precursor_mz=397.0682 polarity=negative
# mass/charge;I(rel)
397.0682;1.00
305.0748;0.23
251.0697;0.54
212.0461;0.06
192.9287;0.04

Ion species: [M-H]-. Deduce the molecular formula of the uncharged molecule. C17H19FN2O4S2. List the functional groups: aniline nitrogen; sulfonamide; benzene ring; aryl fluoride. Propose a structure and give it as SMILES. S(=O)(=O)(Nc1cc(N2CCCS2(=O)=O)ccc1C)c1ccc(F)cc1C. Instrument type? Orbitrap ID-X. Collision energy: NCE 20%.
